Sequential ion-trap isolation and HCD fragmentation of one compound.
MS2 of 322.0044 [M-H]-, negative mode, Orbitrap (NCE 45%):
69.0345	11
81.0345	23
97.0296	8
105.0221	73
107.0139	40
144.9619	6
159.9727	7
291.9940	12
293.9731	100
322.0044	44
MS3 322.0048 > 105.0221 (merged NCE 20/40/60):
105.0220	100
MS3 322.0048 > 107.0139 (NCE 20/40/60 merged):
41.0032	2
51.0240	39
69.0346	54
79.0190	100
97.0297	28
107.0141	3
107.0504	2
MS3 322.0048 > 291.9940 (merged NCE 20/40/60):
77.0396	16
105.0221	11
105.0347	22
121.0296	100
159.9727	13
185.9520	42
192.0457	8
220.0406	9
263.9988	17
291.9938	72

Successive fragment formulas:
C15H10Cl2NO3- -(C9H7Cl2O2)-> C6H3NO-
C15H10Cl2NO3- -(C9H7Cl2NO)-> C6H3O2-
C15H10Cl2NO3- -(CH2O)-> C14H8Cl2NO2-
So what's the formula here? C15H11Cl2NO3. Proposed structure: O=C(Nc1cc(Cl)cc(Cl)c1)c1ccc2c(c1)OCCO2.
